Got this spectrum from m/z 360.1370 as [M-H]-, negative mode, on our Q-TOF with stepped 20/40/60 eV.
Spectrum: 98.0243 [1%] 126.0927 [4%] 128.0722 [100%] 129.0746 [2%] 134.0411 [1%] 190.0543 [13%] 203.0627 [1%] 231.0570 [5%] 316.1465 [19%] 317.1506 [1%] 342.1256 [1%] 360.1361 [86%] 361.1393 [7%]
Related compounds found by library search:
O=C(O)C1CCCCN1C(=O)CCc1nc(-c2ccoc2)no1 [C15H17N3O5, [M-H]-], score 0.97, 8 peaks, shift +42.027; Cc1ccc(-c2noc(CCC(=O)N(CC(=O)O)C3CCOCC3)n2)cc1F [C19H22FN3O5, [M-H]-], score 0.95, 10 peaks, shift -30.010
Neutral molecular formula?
C18H20FN3O4
Composition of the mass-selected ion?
C18H19FN3O4-
Give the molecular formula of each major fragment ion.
316.1465 C17H19FN3O2-, 231.0570 C12H8FN2O2-, 128.0722 C6H10NO2-, 126.0927 C7H12NO-
Annotated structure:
Cc1ccc(-c2noc(CCC(=O)N3CCCCC3C(=O)O)n2)cc1F
